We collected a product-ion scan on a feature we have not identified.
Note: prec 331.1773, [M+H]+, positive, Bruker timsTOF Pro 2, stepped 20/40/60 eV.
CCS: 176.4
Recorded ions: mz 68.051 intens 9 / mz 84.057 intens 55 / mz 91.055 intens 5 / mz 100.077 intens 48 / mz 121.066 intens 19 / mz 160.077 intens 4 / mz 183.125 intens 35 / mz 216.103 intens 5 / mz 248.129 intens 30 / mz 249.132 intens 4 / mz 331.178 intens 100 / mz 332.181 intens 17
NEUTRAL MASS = 330.1692
PRECURSOR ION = C17H23N4O3+
FRAGMENTS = 248.129 C14H18NO3+, 216.103 C13H14NO2+, 183.125 C8H15N4O+, 121.066 C8H9O+, 100.077 C5H10NO+, 91.055 C7H7+, 84.057 C3H6N3+, 68.051 C4H6N+
DIAGNOSTIC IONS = 91.055 = benzyl/tropylium
FORMULA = C17H22N4O3
RDBE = 9
GROUPS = amide; methoxy; benzene ring; pyrrolidine
SMILES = COc1cccc(CC(=O)N2CC(OC)CC2c2nncn2C)c1
